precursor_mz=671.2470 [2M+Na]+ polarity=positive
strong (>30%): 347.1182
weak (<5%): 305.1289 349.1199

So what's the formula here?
C16H18F2N2O3
Elemental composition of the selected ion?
C32H36F4N4NaO6+
Calc. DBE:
8
MS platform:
Bruker timsTOF Pro 2
Collision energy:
20/40/60 eV combined
CCS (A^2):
242.4
